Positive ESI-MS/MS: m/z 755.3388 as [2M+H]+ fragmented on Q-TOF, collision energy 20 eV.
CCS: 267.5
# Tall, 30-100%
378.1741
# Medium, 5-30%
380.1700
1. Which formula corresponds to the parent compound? C20H27NO4S
